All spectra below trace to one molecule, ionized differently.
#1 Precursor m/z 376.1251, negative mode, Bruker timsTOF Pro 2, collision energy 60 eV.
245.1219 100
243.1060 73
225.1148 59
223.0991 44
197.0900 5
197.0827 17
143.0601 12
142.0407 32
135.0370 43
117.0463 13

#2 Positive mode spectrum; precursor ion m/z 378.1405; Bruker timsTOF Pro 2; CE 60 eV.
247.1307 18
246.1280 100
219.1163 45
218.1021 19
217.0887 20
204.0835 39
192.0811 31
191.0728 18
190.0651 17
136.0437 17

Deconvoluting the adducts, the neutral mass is 377.1324 from 376.1251 as [M-H]-; 377.1332 from 378.1405 as [M+H]+.
Formula: C17H20FN5O2S
Fragments: from the [M-H]- precursor, 245.1219 C13H14FN4-; 243.1060 C13H12FN4-; 225.1148 C13H13N4-; 223.0991 C13H11N4-; 197.0827 C11H9N4-
Smiles: N#CCCCS(=O)(=O)Nc1ccc(F)c(-c2nnc3n2CCCCC3)c1
